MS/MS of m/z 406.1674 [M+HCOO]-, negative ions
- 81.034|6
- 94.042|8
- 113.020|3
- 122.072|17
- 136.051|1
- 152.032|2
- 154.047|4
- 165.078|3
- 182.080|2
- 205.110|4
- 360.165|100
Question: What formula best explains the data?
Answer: C18H21F2N5O
Question: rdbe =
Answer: 10
Question: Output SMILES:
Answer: c1cc(F)c(F)cc1CN1CC(CNC(=O)C2CCc3nncn3C2)C1
Question: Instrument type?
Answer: Bruker timsTOF Pro 2
Question: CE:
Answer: 20/40/60 eV combined
Question: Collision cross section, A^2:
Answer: 196.6
